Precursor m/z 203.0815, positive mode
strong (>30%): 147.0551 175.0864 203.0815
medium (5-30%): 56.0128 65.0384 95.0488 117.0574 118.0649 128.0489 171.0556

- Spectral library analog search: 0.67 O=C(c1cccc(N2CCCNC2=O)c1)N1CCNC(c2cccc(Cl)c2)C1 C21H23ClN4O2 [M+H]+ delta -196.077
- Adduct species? [M+H-H2O]+
- Theoretical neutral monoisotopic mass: 220.0848
- Elemental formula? C11H12N2O3
- Detected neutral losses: CO (carbon monoxide) to 175.0864
- Write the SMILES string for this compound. O=C(O)c1cccc(N2CCCNC2=O)c1
- Instrument: Orbitrap ID-X
- Which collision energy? stepped or merged NCE 20/30/60
